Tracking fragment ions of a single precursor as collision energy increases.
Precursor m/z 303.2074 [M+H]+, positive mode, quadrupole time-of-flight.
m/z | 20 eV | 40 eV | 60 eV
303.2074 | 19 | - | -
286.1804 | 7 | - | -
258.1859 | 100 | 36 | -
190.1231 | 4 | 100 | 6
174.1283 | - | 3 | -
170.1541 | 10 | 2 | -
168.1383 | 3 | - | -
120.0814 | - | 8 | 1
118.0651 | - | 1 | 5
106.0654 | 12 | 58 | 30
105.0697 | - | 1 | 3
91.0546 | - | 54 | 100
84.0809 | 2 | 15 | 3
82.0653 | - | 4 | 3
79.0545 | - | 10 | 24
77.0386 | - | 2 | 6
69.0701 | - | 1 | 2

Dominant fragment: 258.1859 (C17H24NO+) at low energy, 91.0546 (C7H7+) at high energy.
- Give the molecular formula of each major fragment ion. 258.1859 C17H24NO+, 190.1231 C12H16NO+, 106.0654 C7H8N+, 91.0546 C7H7+, 84.0809 C5H10N+, 79.0545 C6H7+
- Which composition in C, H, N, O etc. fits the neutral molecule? C18H26N2O2
- Inferred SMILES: N1(C(=O)C(N)c2ccccc2)CCC(OC2CCCC2)CC1
